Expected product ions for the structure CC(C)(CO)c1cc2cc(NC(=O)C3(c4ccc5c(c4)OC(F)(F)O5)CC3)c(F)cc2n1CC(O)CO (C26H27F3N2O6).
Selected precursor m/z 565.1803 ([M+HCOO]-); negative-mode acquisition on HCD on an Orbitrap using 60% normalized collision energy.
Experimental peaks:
over 30% at m/z 59.0136 [C2H3O2-],131.0500 [C9H7O-],217.0776,395.1199.
5 to 30% at m/z 44.9979 [CHO2-],198.0794,200.1075 [C13H14NO-],300.1261,301.1338,315.1491,329.1285,343.1445 [C22H19N2O2-],393.1045,394.1122,415.1258.
up to 5% at m/z 328.1206.
